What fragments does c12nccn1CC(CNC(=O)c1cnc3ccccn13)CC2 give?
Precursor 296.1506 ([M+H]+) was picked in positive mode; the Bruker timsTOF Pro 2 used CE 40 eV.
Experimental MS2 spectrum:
145.040: 100; 119.061: 74; 178.098: 63; 135.092: 15; 296.150: 8; 121.075: 7; 117.045: 7; 81.045: 4; 122.084: 3; 133.076: 3; 174.067: 3; 153.102: 3; 78.034: 3; 90.034: 3; 82.053: 2; 123.092: 2
CCS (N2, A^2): 172.0
